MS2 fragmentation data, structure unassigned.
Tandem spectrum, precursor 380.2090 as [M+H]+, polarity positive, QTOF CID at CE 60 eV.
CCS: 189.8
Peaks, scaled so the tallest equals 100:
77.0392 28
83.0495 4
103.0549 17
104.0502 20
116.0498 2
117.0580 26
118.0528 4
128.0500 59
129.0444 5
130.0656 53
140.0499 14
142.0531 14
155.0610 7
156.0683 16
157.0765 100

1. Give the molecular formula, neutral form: C21H25N5O2
2. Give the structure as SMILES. CC(C(=O)Nc1ccnn1Cc1cnn(-c2ccccc2)c1)C1CCOCC1
